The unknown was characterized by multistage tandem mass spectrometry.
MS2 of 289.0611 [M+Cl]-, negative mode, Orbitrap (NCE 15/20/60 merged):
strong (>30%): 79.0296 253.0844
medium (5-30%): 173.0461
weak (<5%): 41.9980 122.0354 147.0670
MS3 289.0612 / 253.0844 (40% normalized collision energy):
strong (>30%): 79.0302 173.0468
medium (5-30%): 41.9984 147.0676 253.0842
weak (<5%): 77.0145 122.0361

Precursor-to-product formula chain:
C12H10ClN6O-, minus ClH gives C12H9N6O-
Empirical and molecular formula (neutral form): C12H10N6O. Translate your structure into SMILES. Cc1nc2ccc(NC(=O)c3cncnc3)cn2n1. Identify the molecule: N-{2-methyl-[1,2,4]triazolo[1,5-a]pyridin-6-yl}pyrimidine-5-carboxamide.
